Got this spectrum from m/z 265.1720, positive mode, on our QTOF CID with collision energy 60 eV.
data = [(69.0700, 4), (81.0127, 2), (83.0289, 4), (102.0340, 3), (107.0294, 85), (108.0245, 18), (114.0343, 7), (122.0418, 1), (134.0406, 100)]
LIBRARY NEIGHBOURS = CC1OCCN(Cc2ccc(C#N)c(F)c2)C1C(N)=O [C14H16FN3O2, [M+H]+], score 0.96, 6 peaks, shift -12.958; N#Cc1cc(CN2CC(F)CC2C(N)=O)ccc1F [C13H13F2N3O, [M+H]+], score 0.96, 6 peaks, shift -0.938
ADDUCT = [M+H]+
FORMULA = C15H21FN2O
FRAGMENTS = 134.0406 C8H5FN+, 114.0343 C8H4N+, 107.0294 C7H4F+, 102.0340 C7H4N+, 69.0700 C5H9+
SMILES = CC(C)(C)C(CCO)NCc1ccc(F)c(C#N)c1
